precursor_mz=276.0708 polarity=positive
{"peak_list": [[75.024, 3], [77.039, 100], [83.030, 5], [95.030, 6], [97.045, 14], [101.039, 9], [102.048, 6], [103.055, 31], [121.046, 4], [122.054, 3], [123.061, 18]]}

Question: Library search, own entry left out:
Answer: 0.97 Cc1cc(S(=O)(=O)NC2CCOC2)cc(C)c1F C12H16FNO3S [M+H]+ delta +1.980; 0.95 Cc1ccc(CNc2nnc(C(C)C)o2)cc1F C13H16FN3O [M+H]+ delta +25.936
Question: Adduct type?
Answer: [M+H]+
Question: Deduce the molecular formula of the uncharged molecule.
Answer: C11H14FNO4S
Question: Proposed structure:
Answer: Cc1cc(S(=O)(=O)N(C)CC(=O)O)cc(C)c1F
Question: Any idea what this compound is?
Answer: 2-(N-methyl-4-fluoro-3,5-dimethylbenzenesulfonamido)acetic acid
Question: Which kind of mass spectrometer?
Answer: Bruker timsTOF Pro 2
Question: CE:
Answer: 60 eV
Question: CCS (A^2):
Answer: 169.4
